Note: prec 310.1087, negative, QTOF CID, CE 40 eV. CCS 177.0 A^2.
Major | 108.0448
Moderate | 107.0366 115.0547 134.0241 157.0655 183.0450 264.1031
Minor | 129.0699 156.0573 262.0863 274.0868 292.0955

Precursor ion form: [M-H]-. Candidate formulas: C18H17NO4 (+0.7 ppm), C12H18N5O3P (+4.0 ppm), C13H26ClNOS2 (+5.0 ppm), C16H14FN5O (-7.3 ppm), C8H16ClF2N9 (-8.2 ppm); 43 CHNOPSFCl formulas within 10 ppm. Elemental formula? C18H17NO4. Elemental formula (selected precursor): C18H16NO4-. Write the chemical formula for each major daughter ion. 264.1031 C17H14NO2-, 262.0863 C17H12NO2-, 183.0450 C12H7O2-, 157.0655 C11H9O-, 134.0241 C7H4NO2-, 129.0699 C10H9-, 115.0547 C9H7-, 108.0448 C6H6NO-. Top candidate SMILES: O=C(CC1(C(=O)O)Cc2ccccc2C1)Nc1ccc(O)cc1.
